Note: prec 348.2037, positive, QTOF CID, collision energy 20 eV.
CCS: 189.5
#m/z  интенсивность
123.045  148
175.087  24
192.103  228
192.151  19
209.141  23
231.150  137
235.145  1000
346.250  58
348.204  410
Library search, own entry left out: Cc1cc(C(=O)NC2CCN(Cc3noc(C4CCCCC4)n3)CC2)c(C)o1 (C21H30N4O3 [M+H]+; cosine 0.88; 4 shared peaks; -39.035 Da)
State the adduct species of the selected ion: [M+H]+
Exact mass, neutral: 347.1957
Formulas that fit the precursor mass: C14H26FN5O4 (-1.3 ppm), C17H25N5O3 (+2.0 ppm), C13H29F3N3O2P (+4.2 ppm), C14H29N5O3S (-7.7 ppm), C14H26F5N3O (-9.2 ppm); 24 CHNOPSFCl formulas within 10 ppm
What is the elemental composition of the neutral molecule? C17H25N5O3
Substructure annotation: amide, tertiary amine, piperidine, furan
Any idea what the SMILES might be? Cc1cc(C(=O)NC2CCN(Cc3nc(N(C)C)no3)CC2)c(C)o1
